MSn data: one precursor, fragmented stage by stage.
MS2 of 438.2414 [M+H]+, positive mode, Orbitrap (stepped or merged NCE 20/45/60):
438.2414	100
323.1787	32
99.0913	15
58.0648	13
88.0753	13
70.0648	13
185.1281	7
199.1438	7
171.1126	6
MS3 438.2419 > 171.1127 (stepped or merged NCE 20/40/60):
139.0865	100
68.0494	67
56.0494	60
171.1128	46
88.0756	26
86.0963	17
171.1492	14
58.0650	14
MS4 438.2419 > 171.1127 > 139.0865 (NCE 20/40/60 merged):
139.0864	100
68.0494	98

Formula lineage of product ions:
C22H36N3O4S+ -(C14H21NO2S)-> C8H15N2O2+ -(CH4O)-> C7H11N2O+
{"formula": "C22H35N3O4S", "smiles": "COCCN1CCC(N2CCCN(S(=O)(=O)c3c(C)c(C)cc(C)c3C)CC2)C1=O", "name": "1-(2-METHOXYETHYL)-3-[4-(2,3,5,6-TETRAMETHYLBENZENESULFONYL)-1,4-DIAZEPAN-1-YL]PYRROLIDIN-2-ONE"}
